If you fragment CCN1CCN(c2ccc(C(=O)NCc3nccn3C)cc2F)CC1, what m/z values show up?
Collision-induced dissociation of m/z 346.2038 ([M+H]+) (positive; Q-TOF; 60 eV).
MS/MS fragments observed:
m/z (Th), INTENSITY
123.024, 100
192.106, 61
164.051, 59
136.032, 53
95.030, 49
235.124, 33
178.090, 31
151.080, 30
